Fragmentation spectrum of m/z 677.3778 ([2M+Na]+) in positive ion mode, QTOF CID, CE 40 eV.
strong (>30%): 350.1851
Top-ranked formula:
C19H25N3O2
Elemental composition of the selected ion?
C38H50N6NaO4+
